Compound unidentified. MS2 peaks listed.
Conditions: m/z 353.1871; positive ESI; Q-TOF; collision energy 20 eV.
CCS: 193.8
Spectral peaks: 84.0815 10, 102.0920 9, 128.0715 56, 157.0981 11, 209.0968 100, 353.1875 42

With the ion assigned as [M+H]+, the free molecule has mass 353.1871 - 1.0073 = 352.1798.
We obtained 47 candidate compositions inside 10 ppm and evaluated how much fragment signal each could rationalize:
C21H24N2O3 +3.2 ppm, 100%
C11H22F2N8O3 +4.3 ppm, 100%
C13H28N4O5S +5.1 ppm, 100%
C15H25N6O2P +6.1 ppm, 100%
Tied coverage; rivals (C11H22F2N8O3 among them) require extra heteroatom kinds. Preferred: C21H24N2O3, +3.2 ppm, RDBE 11.
Subformula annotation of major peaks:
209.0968 C15H13O+, loss of C6H12N2O2
157.0981 C7H13N2O2+, loss of C14H12O
128.0715 C6H10NO2+, loss of C15H15NO
102.0920 C5H12NO+, loss of C16H13NO2
84.0815 C5H10N+, loss of C16H15NO3; tetrahydropyridinium (piperidine type)
Q: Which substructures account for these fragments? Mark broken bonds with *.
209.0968 *Cc1ccc(-c2ccc3c(c2)CCO3)cc1
157.0981 *CNC(=O)N1CCCC(O)C1
128.0715 *C(=O)N1CCCC(O)C1
102.0920 *N1CCCC(O)C1
Spectrum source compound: O=C(NCc1ccc(-c2ccc3c(c2)CCO3)cc1)N1CCCC(O)C1, C21H24N2O3.
